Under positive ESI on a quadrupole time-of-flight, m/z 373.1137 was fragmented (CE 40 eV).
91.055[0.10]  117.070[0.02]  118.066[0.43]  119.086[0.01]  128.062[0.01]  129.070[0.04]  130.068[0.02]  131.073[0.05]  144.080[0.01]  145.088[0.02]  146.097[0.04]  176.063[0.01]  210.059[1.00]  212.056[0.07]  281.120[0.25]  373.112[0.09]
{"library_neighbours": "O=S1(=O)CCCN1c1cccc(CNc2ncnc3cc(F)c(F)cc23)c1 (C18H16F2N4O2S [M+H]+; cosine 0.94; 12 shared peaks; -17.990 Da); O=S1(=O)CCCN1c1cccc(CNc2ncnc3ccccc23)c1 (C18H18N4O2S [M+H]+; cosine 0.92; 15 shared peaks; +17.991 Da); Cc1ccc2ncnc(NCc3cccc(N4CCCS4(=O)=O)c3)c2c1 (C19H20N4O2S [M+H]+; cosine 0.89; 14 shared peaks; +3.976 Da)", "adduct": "[M+H]+", "neutral_mass": "372.1056", "formula": "C18H17FN4O2S", "fragments": "281.120 C16H14FN4+, 210.059 C10H12NO2S+, 118.066 C8H8N+", "diagnostic_ions": "91.055 = benzyl/tropylium", "name": "2-(3-{[(6-fluoroquinazolin-4-yl)amino]methyl}phenyl)-1lambda6,2-thiazolidine-1,1-dione", "smiles": "N(Cc1cccc(N2CCCS2(=O)=O)c1)c1ncnc2ccc(F)cc12"}
